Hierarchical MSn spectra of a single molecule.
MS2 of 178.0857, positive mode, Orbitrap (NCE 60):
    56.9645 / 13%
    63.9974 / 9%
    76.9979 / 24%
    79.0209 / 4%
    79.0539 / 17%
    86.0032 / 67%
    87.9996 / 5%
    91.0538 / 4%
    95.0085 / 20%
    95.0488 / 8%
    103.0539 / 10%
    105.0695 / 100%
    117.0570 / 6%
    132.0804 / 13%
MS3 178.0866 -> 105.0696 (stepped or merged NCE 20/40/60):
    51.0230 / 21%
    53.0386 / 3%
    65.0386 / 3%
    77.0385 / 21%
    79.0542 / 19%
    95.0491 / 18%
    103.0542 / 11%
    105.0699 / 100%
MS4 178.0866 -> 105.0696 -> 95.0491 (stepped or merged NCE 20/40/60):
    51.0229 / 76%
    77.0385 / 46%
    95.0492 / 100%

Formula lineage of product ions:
C10H12NO2+ -(C2H3NO2)-> C8H9+
1. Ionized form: [M+H]+
2. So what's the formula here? C10H11NO2
3. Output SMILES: O=C(O)CN1Cc2ccccc2C1
